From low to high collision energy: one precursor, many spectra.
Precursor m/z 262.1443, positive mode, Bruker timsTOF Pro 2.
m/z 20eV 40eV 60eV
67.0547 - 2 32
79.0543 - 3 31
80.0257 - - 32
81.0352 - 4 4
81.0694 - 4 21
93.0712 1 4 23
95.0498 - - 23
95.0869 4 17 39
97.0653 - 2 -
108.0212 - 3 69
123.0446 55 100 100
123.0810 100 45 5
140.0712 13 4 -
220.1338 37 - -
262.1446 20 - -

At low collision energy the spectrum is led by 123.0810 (C8H11O+); at high energy, 123.0446 (C7H7O2+) takes over.
- Which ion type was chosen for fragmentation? [M+H-NH3]+
- Which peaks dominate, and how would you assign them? 220.1338 C13H18NO2+; 140.0712 C7H10NO2+; 123.0810 C8H11O+; 123.0446 C7H7O2+; 108.0212 C6H4O2+; 95.0869 C7H11+; 95.0498 C6H7O+; 93.0712 C7H9+
- Formula: C15H22N2O3
- Suggested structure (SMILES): C1CCCCC1(CC(N)=O)NC(=O)c1ccoc1CC
- Molecule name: N-[1-(carbamoylmethyl)cyclohexyl]-2-ethylfuran-3-carboxamide
